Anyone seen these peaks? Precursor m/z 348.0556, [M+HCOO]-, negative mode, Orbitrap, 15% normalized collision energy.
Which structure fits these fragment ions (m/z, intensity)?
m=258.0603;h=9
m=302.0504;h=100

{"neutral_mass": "303.0577", "formula": "C12H14FNO5S", "groups": "carboxylic acid; sulfonamide; benzene ring; morpholine; aryl fluoride", "name": "4-(2-fluoro-3-methylbenzenesulfonyl)morpholine-2-carboxylic acid", "smiles": "Cc1cccc(S(=O)(=O)N2CCOC(C(=O)O)C2)c1F"}
